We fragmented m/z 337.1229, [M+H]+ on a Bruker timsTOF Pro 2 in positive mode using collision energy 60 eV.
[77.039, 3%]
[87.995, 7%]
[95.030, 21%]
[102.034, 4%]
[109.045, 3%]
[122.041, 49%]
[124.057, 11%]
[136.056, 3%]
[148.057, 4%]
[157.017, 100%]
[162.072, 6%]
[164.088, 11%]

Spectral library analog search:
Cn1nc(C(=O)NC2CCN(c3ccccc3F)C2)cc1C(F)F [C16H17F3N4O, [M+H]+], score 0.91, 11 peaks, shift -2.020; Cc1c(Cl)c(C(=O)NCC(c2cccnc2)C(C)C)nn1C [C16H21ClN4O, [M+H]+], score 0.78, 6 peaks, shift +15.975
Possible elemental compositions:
C16H18ClFN4O (+0.9 ppm), C15H18FN4O2P (+1.4 ppm), C10H22F2N2O6S (-3.1 ppm), C9H12F4N10 (-7.8 ppm), C21H20O2S (-8.3 ppm); 77 CHNOPSFCl formulas within 10 ppm
Proposed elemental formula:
C16H18ClFN4O
State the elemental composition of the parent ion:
C16H19ClFN4O+
Fragment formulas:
164.088 C10H11FN+, 162.072 C10H9FN+, 157.017 C6H6ClN2O+, 148.057 C9H7FN+, 124.057 C7H7FN+, 122.041 C7H5FN+, 102.034 C7H4N+, 95.030 C6H4F+
Key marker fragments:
109.045 = fluorobenzyl
Tentative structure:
Cc1c(Cl)c(C(=O)NC2CCN(c3ccccc3F)C2)nn1C
